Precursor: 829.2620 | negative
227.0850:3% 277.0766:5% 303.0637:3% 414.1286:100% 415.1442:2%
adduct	[2M-H]-
formula	C21H19F2N3O4
groups	amide, benzene ring
smiles	Cc1noc(C)c1CC(=O)Nc1cccc(C(=O)Nc2cccc(OC(F)F)c2)c1
instrument	Bruker timsTOF Pro 2
collision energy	stepped 20/40/60 eV
ccs	278.8
